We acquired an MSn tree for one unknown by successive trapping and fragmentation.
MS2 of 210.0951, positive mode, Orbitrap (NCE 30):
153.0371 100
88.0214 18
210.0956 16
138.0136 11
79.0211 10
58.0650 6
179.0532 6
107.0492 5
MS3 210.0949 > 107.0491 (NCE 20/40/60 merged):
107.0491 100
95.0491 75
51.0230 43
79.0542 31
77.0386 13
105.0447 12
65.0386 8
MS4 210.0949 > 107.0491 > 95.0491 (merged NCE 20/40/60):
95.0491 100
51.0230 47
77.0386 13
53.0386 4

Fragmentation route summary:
C11H16NOS+ -(C4H9NS)-> C7H7O+ -(C)-> C6H7O+
- What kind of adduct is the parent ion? [M+H]+
- Candidate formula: C11H15NOS
- Which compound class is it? Organoheterocyclic compounds / Benzothiazepines
- SMILES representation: c1cc(OC)cc2c1SCCN(C)C2
